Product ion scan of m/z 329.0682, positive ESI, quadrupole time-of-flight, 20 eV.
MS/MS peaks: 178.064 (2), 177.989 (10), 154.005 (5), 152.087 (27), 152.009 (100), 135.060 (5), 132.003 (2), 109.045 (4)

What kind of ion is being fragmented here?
[M+H]+
exact_mass_neutral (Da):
328.0606
Write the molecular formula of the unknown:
C13H11F3N4OS
Informative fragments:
109.045 = fluorobenzyl
Structure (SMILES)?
O=C(Nc1nnc(C(F)F)s1)NC1CC1c1ccc(F)cc1
